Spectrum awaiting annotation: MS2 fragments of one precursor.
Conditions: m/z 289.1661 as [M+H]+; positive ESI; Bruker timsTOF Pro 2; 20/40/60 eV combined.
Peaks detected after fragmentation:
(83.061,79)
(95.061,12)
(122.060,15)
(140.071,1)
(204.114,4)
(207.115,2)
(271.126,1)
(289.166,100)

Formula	C15H20N4O2
Name	(2R,3S)-2-(6-methoxypyridin-3-yl)-N-[(1-methyl-1H-imidazol-5-yl)methyl]oxolan-3-amine
Smiles	COc1ccc(C2OCCC2NCc2cncn2C)cn1
